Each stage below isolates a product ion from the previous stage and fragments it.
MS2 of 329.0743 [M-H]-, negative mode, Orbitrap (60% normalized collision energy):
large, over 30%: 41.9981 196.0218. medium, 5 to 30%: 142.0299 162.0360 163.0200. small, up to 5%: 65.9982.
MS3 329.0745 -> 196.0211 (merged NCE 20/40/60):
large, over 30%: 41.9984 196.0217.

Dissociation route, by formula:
C17H11F2N2O3- -(C8H7NO)-> C9H4F2NO2-
Which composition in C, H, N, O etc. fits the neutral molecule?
C17H12F2N2O3
Which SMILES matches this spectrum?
O=C(CN1C(=O)c2ccccc2C(F)(F)C1=O)Nc1ccccc1
